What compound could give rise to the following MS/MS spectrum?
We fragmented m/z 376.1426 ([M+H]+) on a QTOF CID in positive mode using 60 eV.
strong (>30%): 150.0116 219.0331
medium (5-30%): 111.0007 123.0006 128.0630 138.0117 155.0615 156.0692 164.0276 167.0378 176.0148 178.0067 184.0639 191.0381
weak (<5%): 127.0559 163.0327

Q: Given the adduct [M+H]+, what is the neutral mass? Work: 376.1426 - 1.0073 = 375.1353 Da.
At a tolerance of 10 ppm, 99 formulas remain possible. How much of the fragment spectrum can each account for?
C11H22N9O2PS -0.4 ppm, 92%
C19H22ClN3O3 +0.9 ppm, 96%
C18H22N3O4P +1.4 ppm, 96%
C20H17F4N3 -1.4 ppm, 88%
Fragment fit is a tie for C19H22ClN3O3 and C18H22N3O4P. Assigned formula C19H22ClN3O3 (+0.9 ppm, RDBE 10).
Can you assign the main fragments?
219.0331 C11H8ClN2O+, loss of C8H15NO2
191.0381 C10H8ClN2+, loss of C9H15NO3
111.0007 C6H4Cl+, loss of C13H19N3O3
Structural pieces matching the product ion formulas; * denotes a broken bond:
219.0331 *C(=O)c1cn(-c2ccc(Cl)cc2)nc1C
191.0381 *c1cn(-c2ccc(Cl)cc2)nc1C
111.0007 *c1ccc(Cl)cc1
Record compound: 3-{1-[1-(4-chlorophenyl)-3-methyl-1H-pyrazole-4-carbonyl]piperidin-3-yl}propanoic acid [C19H22ClN3O3] c1(C)nn(-c2ccc(Cl)cc2)cc1C(=O)N1CCCC(CCC(=O)O)C1
